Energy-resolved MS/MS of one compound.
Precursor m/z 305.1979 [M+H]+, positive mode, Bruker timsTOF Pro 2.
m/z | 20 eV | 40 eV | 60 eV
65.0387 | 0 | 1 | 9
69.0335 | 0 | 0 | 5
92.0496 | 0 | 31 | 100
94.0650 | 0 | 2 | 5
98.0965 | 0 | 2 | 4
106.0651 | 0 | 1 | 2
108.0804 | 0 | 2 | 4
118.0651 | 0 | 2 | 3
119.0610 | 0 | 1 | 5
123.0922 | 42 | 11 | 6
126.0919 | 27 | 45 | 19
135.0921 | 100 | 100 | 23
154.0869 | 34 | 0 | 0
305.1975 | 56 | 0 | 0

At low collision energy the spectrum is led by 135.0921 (C8H11N2+); at high energy, 92.0496 (C6H6N+) takes over.
{"fragments": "154.0869 C8H12NO2+; 135.0921 C8H11N2+; 126.0919 C7H12NO+; 123.0922 C7H11N2+; 92.0496 C6H6N+", "formula": "C16H24N4O2", "smiles": "CCC(C(=O)NCc1cccnc1N(C)C)N1CCCC1=O"}
